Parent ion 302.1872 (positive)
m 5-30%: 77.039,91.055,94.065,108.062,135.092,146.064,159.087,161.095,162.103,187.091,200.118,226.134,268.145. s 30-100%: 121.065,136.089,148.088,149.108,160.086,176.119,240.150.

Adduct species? [M+H]+. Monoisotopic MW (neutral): 301.1790. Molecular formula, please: C17H23N3O2. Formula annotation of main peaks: 176.119 C10H14N3+, 148.088 C8H10N3+, 121.065 C8H9O+. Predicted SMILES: COc1ccc(Cc2c(C)nc(NCC(C)O)nc2C)cc1. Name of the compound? 1-({5-[(4-methoxyphenyl)methyl]-4,6-dimethylpyrimidin-2-yl}amino)propan-2-ol. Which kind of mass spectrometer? Bruker timsTOF Pro 2. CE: 60 eV. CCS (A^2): 176.5.
